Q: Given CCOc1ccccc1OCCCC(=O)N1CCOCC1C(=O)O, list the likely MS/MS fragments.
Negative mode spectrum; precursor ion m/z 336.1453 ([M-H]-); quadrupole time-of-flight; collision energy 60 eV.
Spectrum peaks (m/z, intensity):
108.022 100 C6H4O2-
109.030 99 C6H5O2-
130.051 5 C5H8NO3-
